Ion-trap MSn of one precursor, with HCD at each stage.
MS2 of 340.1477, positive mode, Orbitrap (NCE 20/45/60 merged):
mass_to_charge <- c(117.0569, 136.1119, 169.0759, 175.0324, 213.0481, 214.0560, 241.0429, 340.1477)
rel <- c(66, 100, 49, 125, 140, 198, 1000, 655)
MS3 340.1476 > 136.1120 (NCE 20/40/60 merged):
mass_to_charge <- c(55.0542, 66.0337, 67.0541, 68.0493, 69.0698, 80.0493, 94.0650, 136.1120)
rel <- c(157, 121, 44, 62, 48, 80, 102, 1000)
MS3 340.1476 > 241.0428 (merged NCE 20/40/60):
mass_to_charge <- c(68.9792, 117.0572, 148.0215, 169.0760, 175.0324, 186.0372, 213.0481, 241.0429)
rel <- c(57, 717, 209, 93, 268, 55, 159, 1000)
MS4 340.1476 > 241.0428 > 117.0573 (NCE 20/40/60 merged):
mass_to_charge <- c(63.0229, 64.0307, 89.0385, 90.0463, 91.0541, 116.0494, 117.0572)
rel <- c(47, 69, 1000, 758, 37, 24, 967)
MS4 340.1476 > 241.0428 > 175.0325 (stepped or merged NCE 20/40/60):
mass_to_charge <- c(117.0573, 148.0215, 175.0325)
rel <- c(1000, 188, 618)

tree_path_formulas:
C19H22N3OS+ -(C6H13N)-> C13H9N2OS+
Adduct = [M+H]+
Formula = C19H21N3OS
Smiles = CC1CCN(C(=O)Cc2csc3nc(-c4ccccc4)cn23)CC1
